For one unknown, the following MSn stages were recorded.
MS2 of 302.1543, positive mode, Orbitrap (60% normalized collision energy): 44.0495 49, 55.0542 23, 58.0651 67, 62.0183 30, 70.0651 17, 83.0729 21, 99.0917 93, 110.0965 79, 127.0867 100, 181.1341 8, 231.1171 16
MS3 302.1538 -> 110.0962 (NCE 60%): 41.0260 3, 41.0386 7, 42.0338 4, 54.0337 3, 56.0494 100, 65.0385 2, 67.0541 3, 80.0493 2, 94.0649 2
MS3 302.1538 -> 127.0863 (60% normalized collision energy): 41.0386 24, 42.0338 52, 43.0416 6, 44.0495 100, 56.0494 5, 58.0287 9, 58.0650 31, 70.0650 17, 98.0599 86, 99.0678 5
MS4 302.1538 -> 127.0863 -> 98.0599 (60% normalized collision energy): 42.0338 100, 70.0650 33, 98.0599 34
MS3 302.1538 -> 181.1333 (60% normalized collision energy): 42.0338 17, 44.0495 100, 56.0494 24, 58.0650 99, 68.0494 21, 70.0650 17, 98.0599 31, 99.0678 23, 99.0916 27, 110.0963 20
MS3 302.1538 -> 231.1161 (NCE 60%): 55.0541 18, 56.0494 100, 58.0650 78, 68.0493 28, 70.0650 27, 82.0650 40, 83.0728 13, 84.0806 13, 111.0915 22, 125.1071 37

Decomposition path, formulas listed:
C13H24N3O3S+ -(C6H12N2O3S)-> C7H12N+
C13H24N3O3S+ -(C7H13NO2S)-> C6H11N2O+ -(CH3N)-> C5H8NO+
C13H24N3O3S+ -(C3H7NO2S)-> C10H17N2O+
C13H24N3O3S+ -(C3H5NO)-> C10H19N2O2S+
Question: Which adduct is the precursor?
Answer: [M+H]+
Question: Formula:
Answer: C13H23N3O3S
Question: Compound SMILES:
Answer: CN1CCC(N2CCC(NS(=O)(=O)C3CC3)CC2)C1=O
